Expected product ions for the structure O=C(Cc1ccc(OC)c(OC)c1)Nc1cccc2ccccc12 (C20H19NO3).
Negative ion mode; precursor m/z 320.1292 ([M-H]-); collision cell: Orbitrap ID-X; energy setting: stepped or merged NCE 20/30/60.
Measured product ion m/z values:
> MZ:320.1289 intensity:72 annotation:C20H18NO3-
> MZ:151.0757 intensity:3 annotation:C9H11O2-
> MZ:142.0655 intensity:6 annotation:C10H8N-
> MZ:136.0523 intensity:100 annotation:C8H8O2-
> MZ:121.0288 intensity:59 annotation:C7H5O2-
> MZ:100.0034 intensity:5
> MZ:44.9976 intensity:3
